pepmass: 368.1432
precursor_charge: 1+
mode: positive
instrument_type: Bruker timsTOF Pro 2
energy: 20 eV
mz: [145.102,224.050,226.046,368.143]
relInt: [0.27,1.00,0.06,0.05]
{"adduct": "[M+H]+", "candidate_formulas": "C20H21N3O2S (+1.3 ppm), C12H26ClN7S2 (-5.6 ppm), C11H20F2N7O3P (+7.1 ppm); 86 CHNOPSFCl formulas within 10 ppm", "formula": "C20H21N3O2S", "precursor_ion": "C20H22N3O2S+", "fragments": "145.102 C11H13+", "groups": "sulfone, benzene ring, pyrimidine", "smiles": "Cc1ccc2c(c1)C(Nc1ncnc3ccc(S(C)(=O)=O)cc13)CCC2"}
